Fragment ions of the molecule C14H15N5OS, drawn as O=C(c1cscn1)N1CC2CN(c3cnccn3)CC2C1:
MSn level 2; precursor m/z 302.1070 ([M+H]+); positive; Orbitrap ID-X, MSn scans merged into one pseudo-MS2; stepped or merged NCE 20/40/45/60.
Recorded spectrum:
m/z|Int.|annotation
302.1067|999|C14H16N5OS+
189.1133|75|C10H13N4+
177.0480|38|C9H9N2S+
174.1026|25|C10H12N3+
146.0711|27|C8H8N3+
129.9957|550|
122.0711|77|C6H8N3+
114.0006|49|C4H4NOS+
111.9962|98|
111.9850|570|C4H2NOS+
98.0056|29|
81.0446|27|C4H5N2+
62.0182|98|
58.9949|43|
56.9793|296|
52.0182|47|C3H2N+
46.9950|24|
44.9794|59|
44.0494|119|C2H6N+
